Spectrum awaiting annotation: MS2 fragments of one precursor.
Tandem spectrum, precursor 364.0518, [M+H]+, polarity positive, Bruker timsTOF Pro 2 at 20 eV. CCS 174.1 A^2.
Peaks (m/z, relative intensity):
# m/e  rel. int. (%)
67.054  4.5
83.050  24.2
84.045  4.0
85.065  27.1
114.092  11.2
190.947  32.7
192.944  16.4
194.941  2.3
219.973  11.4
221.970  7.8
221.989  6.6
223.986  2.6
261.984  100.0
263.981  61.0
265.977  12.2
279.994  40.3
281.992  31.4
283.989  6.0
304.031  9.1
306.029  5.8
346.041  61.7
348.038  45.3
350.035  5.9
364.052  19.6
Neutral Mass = 363.0440
Precursor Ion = C15H17Cl2FNO4+
Formula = C15H16Cl2FNO4
Smiles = O=C(O)CCN(C(=O)c1cc(F)c(Cl)cc1Cl)C1CCOCC1
